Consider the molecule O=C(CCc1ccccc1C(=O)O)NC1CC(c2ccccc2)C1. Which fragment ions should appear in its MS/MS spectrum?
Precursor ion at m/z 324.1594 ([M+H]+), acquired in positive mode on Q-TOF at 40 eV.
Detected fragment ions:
#Product m/z	RelativeIntensity	assignment
131.0866	100	C10H11+
91.0549	70	C7H7+
131.0503	23	C9H7O+
129.0710	18	C10H9+
116.0631	17	C9H8+
103.0550	10	C8H7+
148.0768	8	C9H10NO+
133.0655	7	C9H9O+
115.0552	7	C9H7+
159.0452	7	C10H7O2+
158.0611	2	C10H8NO+
